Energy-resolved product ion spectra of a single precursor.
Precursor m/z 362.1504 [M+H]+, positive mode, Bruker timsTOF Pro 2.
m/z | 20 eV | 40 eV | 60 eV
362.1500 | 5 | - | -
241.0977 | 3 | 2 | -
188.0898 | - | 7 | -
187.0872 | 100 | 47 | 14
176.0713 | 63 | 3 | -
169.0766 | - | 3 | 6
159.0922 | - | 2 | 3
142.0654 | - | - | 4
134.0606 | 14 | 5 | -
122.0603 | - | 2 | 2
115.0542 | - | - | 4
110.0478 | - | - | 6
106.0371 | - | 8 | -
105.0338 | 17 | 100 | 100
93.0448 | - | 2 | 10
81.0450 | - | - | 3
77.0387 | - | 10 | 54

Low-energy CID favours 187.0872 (C11H11N2O+), whereas high-energy CID favours 105.0338 (C7H5O+).
- What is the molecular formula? C21H19N3O3
- Canonical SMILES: c1ccccc1Oc1ncccc1NC(=O)CCNC(=O)c1ccccc1
- Identified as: N-(2-phenoxypyridin-3-yl)-3-(phenylformamido)propanamide
